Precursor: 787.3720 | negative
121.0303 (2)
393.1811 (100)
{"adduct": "[2M-H]-", "neutral_mass": "394.1893", "formula": "C23H26N2O4", "smiles": "Cc1cc(C)c(N2CC(C(=O)N3CCOc4cc(O)ccc4C3)CC2=O)c(C)c1", "instrument": "Bruker timsTOF Pro 2", "collision_energy": "20 eV", "ccs": "279.0"}
